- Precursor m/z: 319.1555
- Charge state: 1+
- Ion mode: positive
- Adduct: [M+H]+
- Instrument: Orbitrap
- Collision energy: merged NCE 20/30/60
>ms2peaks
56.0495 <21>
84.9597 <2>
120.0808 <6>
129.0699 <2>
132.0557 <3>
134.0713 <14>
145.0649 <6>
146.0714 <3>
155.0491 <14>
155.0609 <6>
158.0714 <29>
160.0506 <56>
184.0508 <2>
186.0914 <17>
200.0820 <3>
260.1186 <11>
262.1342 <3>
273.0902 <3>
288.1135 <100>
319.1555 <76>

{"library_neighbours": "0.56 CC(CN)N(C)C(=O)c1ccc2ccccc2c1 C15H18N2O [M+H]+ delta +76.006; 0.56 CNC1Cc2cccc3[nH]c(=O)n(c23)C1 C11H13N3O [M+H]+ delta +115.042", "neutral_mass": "318.1481", "formula": "C19H18N4O", "rdbe": "13", "groups": "amide, benzene ring, imidazole", "smiles": "CNC(=O)C1=C(C)Nc2nc3ccccc3n2C1c1ccccc1", "name": "N,2-dimethyl-4-phenyl-1,4-dihydropyrimido[1,2-a]benzimidazole-3-carboxamide"}
